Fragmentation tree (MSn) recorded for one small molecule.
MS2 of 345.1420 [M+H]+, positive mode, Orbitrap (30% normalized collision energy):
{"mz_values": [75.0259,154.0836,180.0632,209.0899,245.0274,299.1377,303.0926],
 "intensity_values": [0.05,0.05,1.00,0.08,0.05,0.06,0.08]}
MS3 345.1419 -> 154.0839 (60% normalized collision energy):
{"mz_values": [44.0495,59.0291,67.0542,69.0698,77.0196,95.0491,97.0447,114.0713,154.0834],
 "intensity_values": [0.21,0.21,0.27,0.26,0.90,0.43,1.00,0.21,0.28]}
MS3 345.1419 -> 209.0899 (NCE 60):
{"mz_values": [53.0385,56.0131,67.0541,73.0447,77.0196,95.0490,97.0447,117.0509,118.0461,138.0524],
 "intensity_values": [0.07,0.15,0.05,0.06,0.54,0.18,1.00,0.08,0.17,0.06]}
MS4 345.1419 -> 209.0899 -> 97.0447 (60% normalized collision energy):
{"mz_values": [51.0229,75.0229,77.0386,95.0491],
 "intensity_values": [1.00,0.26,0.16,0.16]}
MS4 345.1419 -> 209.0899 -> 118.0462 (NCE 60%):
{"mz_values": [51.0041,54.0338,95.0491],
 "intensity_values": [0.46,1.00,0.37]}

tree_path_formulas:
C16H20F3N2O3+ -(C10H9NO3)-> C6H11F3N+
C16H20F3N2O3+ -(C8H8O2)-> C8H12F3N2O+ -(C2H6F2N2O)-> C6H6F+
C16H20F3N2O3+ -(C8H8O2)-> C8H12F3N2O+ -(C3H6FNO)-> C5H6F2N+
formula: C16H19F3N2O3
smiles: C(CNC(=O)N1CCC(C(F)(F)F)CC1)(C(=O)O)c1ccccc1
